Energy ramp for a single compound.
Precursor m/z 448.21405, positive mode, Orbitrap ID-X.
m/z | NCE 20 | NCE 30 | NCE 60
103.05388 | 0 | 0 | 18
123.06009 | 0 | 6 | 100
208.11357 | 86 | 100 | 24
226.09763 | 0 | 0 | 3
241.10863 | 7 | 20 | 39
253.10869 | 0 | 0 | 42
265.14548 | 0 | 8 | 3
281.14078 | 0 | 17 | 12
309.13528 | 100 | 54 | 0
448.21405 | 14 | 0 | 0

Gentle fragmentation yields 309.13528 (C17H17N4O2+) as the main ion, while stronger fragmentation makes 123.06009 (C8H8F+) the main ion.
{"adduct": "[M+H]+", "formula": "C25H26FN5O2", "smiles": "Cc1ccc(-n2cc3c(C)nn(CCCC(=O)NCCc4ccc(F)cc4)c(=O)c3n2)cc1", "name": "K-Ras-PDEdelta-IN-1"}
